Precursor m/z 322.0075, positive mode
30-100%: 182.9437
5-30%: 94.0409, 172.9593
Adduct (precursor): [M+H]+. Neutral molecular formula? C14H12BrNO3. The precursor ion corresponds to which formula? C14H13BrNO3+. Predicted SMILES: Brc1ccccc1C(=O)Oc1cc(C)n(C)c(=O)c1. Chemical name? 1,6-dimethyl-2-oxo-1,2-dihydro-4-pyridinyl 2-bromobenzoate. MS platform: Orbitrap ID-X. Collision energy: 60% (normalized).
